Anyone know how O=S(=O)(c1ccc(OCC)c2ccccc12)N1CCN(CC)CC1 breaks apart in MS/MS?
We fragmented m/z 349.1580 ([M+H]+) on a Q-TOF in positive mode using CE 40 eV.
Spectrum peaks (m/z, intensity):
big peaks (over 30%) at m/z 72.081 [C4H10N+], 143.050 [C10H7O+], 159.045, 171.081 [C12H11O+].
mid-size peaks (5 to 30%) at m/z 84.081 [C5H10N+], 99.092 [C5H11N2+], 113.108 [C6H13N2+], 115.055 [C9H7+], 187.076.
small peaks (up to 5%) at m/z 70.065 [C4H8N+], 71.072 [C4H9N+], 98.084 [C5H10N2+], 131.049, 235.042 [C12H11O3S+].
